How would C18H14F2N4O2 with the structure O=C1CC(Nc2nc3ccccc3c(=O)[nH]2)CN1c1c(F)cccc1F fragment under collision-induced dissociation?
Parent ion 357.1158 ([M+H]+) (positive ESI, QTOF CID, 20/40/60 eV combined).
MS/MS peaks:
minor, 0-5%: 120.0247 127.0358 148.0308 148.0562
moderate, 5-30%: 145.0400 168.0624
major, 30-100%: 140.0312 162.0665 196.0576
Collision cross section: 176.8
